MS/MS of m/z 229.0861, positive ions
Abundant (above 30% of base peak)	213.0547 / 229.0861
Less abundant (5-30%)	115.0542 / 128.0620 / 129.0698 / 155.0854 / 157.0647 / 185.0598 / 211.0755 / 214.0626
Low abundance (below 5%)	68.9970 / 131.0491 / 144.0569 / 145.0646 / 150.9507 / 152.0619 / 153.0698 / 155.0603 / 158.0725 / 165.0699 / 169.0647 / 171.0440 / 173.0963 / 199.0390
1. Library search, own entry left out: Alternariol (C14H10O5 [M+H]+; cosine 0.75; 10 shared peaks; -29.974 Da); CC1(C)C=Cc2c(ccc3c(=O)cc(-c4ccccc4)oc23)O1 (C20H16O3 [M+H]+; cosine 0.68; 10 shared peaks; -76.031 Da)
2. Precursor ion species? [M+H]+
3. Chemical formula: C14H12O3
4. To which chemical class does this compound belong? Phenylpropanoids and polyketides / Coumarins and derivatives
5. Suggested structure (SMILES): CC1(C)C=Cc2cc3ccc(=O)oc3cc2O1
6. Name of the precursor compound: Xanthyletin
7. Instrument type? Orbitrap ID-X, MSn scans merged into one pseudo-MS2
8. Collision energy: merged NCE 20/40/45/60
